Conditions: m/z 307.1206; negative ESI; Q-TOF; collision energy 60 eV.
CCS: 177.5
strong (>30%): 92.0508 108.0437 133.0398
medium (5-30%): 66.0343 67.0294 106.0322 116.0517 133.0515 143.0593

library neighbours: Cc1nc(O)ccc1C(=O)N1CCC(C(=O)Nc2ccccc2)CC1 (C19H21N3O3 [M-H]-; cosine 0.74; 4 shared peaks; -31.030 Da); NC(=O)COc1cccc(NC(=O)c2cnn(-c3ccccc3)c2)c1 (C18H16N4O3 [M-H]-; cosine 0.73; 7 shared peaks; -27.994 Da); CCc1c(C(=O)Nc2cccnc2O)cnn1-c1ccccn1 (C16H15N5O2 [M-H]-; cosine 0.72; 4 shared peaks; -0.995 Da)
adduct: [M-H]-
formula: C17H16N4O2
fragments: 116.0517 C8H6N-; 106.0322 C6H4NO-; 92.0508 C6H6N-; 67.0294 C3H3N2-; 66.0343 C4H4N-
groups: amide; benzene ring; pyridine; imidazole
smiles: Cc1ccc(C(=O)NCc2ccccc2-n2ccnc2)c(=O)[nH]1
